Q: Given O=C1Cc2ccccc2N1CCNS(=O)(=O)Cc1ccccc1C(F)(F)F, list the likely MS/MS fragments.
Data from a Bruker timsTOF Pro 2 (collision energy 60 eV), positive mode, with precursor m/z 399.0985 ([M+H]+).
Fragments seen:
1) 91.055 | 7 C7H7+
2) 109.045 | 44
3) 117.058 | 9
4) 119.030 | 4 C8H4F+
5) 130.066 | 2 C9H8N+
6) 132.081 | 24
7) 139.036 | 4
8) 159.042 | 100 C8H6F3+
9) 160.077 | 3
CCS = 182.1
